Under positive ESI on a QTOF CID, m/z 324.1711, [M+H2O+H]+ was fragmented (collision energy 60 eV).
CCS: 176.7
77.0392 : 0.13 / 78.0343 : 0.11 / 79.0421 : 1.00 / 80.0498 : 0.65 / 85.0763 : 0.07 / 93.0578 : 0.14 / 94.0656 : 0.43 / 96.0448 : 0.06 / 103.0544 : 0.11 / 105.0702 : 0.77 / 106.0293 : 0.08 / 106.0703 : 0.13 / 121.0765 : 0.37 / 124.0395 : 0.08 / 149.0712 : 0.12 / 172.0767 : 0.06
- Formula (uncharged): C16H20FN3O2
- Label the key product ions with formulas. 149.0712 C8H9N2O+; 124.0395 C6H6NO2+; 106.0293 C6H4NO+; 105.0702 C8H9+; 103.0544 C8H7+; 80.0498 C5H6N+; 79.0421 C5H5N+; 78.0343 C5H4N+
- Rings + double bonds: 8
- Canonical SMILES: NC(=O)C1CC(F)CN1CC(=O)N1CCc2ccccc2C1
- Name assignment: (2S,4R)-4-fluoro-1-[2-oxo-2-(1,2,3,4-tetrahydroisoquinolin-2-yl)ethyl]pyrrolidine-2-carboxamide
